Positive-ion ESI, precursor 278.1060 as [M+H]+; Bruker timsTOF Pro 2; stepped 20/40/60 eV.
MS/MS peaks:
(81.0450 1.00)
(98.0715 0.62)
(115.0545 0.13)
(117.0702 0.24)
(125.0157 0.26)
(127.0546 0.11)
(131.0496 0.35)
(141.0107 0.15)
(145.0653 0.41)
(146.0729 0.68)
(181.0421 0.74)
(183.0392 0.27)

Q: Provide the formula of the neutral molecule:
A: C14H16ClN3O
Q: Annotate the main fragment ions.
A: 181.0421 C10H10ClO+; 145.0653 C10H9O+; 131.0496 C9H7O+; 98.0715 C4H8N3+; 81.0450 C4H5N2+
Q: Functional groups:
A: secondary amine, benzene ring, imidazole, aryl chloride
Q: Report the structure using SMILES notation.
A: Clc1cccc2c1OCCCC2NCc1ncc[nH]1
